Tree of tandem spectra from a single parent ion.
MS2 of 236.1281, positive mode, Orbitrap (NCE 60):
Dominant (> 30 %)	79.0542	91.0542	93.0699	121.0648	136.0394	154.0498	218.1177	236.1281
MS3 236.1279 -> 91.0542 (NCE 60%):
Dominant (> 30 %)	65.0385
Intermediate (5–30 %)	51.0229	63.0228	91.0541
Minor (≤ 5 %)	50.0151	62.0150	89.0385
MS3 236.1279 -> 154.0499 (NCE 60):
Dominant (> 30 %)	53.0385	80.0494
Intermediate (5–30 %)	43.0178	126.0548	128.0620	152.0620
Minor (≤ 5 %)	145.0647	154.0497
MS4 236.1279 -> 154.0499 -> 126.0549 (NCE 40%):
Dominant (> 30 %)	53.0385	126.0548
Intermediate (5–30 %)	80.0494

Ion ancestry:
C13H18NO3+ -(C6H10)-> C7H8NO3+ -(CO)-> C6H8NO2+
{"adduct": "[M+H]+", "formula": "C13H17NO3", "smiles": "CC(C)C1CCc2[nH]c(=O)c(C(=O)O)cc2C1"}
